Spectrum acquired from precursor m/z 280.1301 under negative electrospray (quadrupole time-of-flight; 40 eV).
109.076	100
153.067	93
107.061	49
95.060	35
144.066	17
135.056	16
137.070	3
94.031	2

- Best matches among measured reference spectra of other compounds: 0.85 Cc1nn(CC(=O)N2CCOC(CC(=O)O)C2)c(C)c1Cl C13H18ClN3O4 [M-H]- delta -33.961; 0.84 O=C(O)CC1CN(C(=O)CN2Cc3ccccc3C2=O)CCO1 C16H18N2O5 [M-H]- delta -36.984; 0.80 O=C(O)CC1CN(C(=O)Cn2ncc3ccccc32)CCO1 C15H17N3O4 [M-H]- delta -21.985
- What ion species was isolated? [M-H]-
- Composition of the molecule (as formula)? C13H19N3O4
- What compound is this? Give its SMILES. Cc1cc(C)n(CC(=O)N2CCOC(CC(=O)O)C2)n1
